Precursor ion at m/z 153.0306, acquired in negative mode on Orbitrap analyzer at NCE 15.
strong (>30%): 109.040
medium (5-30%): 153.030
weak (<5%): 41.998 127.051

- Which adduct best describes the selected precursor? [M-H]-
- Deduce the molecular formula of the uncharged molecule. C6H6N2O3
- Major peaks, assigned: 109.040 C5H5N2O-, 41.998 CNO-
- Structure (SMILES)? O=C(O)Cn1cnccc1=O
